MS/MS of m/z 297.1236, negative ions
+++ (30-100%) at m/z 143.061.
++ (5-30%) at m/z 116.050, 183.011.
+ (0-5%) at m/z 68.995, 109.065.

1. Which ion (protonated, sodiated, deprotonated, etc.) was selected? [M-H]-
2. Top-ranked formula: C17H18N2O3
3. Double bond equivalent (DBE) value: 10
4. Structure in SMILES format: O=C(O)C1CCCCC1C(=O)Nc1cnc2ccccc2c1
5. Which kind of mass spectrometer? Orbitrap ID-X
6. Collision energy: NCE 60
